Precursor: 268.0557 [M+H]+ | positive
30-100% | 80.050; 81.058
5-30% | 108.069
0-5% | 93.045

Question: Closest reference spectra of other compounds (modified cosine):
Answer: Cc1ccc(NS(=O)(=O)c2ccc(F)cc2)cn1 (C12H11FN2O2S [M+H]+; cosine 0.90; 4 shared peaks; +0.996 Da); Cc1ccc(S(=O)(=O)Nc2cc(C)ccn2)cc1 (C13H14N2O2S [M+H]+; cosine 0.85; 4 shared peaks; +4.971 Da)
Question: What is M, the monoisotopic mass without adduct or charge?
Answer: 267.0478
Question: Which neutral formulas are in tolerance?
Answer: C9H4F3N7 (+1.5 ppm), C11H10FN3O2S (+2.4 ppm), C10H15ClFNO2S (-4.4 ppm), C13H8F3NO2 (-8.6 ppm); 33 CHNOPSFCl formulas within 10 ppm
Question: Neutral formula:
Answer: C11H10FN3O2S
Question: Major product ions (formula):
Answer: 108.069 C6H8N2+; 80.050 C5H6N+
Question: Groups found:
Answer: sulfonamide, pyridine, aryl fluoride
Question: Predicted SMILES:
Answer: Cc1ccnc(NS(=O)(=O)c2cncc(F)c2)c1
Question: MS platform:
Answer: Bruker timsTOF Pro 2
Question: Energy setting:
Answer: 60 eV
Question: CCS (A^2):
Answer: 156.2
